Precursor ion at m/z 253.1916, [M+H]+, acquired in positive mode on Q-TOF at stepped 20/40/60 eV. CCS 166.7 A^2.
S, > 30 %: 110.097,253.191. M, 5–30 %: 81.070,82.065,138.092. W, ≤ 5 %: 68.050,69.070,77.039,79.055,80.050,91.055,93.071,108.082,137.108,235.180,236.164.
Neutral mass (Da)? 252.1838. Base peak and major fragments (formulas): 138.092 C8H12NO+; 110.097 C7H12N+; 82.065 C5H8N+; 81.070 C6H9+; 79.055 C6H7+. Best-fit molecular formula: C14H24N2O2. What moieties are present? amide; alcohol; secondary amine; pyrrolidine. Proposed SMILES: O=C(NC1CC(CCO)C1)C12CCCC1NCC2.
